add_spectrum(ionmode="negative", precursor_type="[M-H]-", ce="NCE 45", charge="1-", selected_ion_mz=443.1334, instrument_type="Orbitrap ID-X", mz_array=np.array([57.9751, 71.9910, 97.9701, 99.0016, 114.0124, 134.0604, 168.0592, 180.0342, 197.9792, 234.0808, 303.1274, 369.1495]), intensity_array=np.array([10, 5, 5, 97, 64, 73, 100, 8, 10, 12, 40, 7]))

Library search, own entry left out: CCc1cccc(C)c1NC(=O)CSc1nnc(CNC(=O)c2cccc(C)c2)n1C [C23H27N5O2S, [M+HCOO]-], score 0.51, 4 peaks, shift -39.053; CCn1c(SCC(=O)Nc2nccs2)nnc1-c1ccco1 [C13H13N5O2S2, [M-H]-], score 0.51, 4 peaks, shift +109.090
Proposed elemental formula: C20H24N6O2S2
Annotate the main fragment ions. 303.1274 C15H19N4OS-; 99.0016 C3H3N2S-; 71.9910 C2H2NS-; 57.9751 CNS-
Q: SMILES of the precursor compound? Cc1cccc(C(=O)NC(c2nnc(SCC(=O)Nc3nccs3)n2C)C(C)C)c1
